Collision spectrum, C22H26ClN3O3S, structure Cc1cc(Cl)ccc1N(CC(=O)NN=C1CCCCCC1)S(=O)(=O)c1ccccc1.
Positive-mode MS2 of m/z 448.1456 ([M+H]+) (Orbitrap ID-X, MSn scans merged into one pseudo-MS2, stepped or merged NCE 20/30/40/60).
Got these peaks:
large	89.038 / 112.112 / 117.057 / 152.026 / 197.047 / 307.145
medium	67.054 / 90.046 / 125.015 / 154.041
small	95.085 / 448.146
